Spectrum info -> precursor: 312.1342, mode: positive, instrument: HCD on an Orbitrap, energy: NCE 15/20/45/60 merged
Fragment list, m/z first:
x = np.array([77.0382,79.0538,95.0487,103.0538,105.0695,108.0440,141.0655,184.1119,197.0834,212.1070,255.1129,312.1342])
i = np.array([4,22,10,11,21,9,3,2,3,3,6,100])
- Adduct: [M+H]+
- Which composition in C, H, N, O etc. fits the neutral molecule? C17H17N3O3
- Give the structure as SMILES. Cc1ccc(C)c(Oc2ccc(CN3C(=O)CNC3=O)cn2)c1
